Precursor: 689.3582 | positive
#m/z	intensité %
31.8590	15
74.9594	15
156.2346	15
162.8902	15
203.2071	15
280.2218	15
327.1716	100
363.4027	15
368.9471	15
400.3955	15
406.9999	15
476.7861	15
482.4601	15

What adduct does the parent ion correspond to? [2M+H]+
What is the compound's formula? C19H24N2O4
Give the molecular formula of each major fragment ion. 327.1716 C19H23N2O3+
Annotated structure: O=C(O)c1ccc(CCNC(=O)C2CC(=O)N(C3CCCC3)C2)cc1
Instrument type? Bruker timsTOF Pro 2
Which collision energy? 60 eV
Collision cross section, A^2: 242.2
